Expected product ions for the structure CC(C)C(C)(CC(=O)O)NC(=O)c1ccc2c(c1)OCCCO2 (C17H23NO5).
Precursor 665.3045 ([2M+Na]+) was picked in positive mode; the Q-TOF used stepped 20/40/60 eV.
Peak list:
strong (>30%): 344.1478 [C17H23NNaO5+]
medium (5-30%): 177.0547 [C10H9O3+] 216.0640 [C10H11NNaO3+]
CCS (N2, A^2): 248.1
